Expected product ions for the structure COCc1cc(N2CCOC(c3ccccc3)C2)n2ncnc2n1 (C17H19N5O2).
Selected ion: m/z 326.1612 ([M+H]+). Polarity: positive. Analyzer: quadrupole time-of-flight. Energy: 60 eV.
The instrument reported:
'175.086' '100.0'
'121.052' '86.7'
'148.072' '58.5'
'174.078' '44.9'
'134.059' '39.7'
'95.036' '38.1'
'80.051' '37.1'
'133.051' '32.5'
CCS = 179.1
